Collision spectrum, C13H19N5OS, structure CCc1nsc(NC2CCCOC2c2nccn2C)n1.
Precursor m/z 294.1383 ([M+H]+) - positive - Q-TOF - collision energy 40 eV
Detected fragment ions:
DOMINANT: 96.068 [C5H8N2+] / 137.071 [C7H9N2O+] / 165.103 [C9H13N2O+]
INTERMEDIATE: 83.060 [C4H7N2+] / 95.060 [C5H7N2+] / 109.076 [C6H9N2+] / 123.056 [C6H7N2O+] / 135.092 [C8H11N2+]
CCS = 165.1
